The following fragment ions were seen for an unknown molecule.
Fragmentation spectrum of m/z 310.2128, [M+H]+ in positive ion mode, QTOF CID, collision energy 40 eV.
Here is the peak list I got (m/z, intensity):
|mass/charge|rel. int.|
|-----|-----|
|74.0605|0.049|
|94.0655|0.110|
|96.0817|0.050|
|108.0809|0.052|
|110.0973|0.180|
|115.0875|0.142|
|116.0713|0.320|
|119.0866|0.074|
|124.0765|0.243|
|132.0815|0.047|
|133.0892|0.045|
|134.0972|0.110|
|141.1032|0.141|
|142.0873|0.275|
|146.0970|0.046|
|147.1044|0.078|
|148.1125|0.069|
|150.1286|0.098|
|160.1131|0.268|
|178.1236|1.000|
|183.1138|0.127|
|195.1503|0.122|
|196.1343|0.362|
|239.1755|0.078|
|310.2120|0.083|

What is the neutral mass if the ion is [M+H]+? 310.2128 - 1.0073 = 309.2055 Da.
Within 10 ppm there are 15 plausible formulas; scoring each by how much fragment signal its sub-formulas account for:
C16H27N3O3 +0.9 ppm, 100%
C10H28N7O2P +4.2 ppm, 74%
C9H24FN9O2 +5.9 ppm, 81%
C14H24FN7 -7.1 ppm, 33%
C12H23N9O +9.6 ppm, 85%
m/z 116.0713 fits C16H27N3O3 (as C5H10NO2+) and rules out C12H23N9O.
Fragments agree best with C16H27N3O3, which has 5 rings plus double bonds and a +0.9 ppm error.
Assigned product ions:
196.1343 C11H18NO2+, loss of C5H10N2O
178.1236 C11H16NO+, loss of C5H12N2O2
160.1131 C11H14N+, loss of C5H14N2O3
142.0873 C7H12NO2+, loss of C9H16N2O
124.0765 C7H10NO+, loss of C9H18N2O2
116.0713 C5H10NO2+, loss of C11H18N2O
110.0973 C7H12N+, loss of C9H16N2O3
Hence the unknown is N1(C(C)=O)CC(NC(=O)C2CCOC2C2CCN(C)CC2)C1, corresponding to C16H27N3O3.
